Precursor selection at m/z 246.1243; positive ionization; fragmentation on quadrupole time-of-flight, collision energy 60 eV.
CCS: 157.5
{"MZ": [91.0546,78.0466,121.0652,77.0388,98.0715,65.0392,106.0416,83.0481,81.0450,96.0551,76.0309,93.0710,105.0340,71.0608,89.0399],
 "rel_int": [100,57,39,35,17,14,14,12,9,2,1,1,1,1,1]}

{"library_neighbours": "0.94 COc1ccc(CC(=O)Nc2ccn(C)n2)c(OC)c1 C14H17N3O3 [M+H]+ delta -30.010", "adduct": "[M+H]+", "candidate_formulas": "C5H17ClFN7O (+1.3 ppm), C8H18F3N3S (-1.3 ppm), C10H16FN3O3 (-2.2 ppm), C13H15N3O2 (+2.4 ppm); 10 CHNOPSFCl formulas within 10 ppm", "formula": "C13H15N3O2", "fragments": "121.0652 C8H9O+, 106.0416 C5H4N3+, 98.0715 C4H8N3+, 91.0546 C7H7+, 81.0450 C4H5N2+, 78.0466 C6H6+, 77.0388 C6H5+, 65.0392 C5H5+", "groups": "amide; methoxy; benzene ring; pyrazole", "smiles": "COc1cccc(CC(=O)Nc2ccn(C)n2)c1"}
